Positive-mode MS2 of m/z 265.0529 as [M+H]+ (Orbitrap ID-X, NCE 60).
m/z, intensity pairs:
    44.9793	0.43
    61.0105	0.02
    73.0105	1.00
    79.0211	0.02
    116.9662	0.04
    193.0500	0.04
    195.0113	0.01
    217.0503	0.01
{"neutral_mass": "264.0456", "formula": "C13H12O4S", "precursor_ion": "C13H13O4S+", "fragments": "193.0500 C10H9O4+, 73.0105 C3H5S+, 44.9793 CHS+", "smiles": "Cc1cc(=O)c2c(O)cc(OCC3CS3)cc2o1", "name": "HSP27 inhibitor J2"}
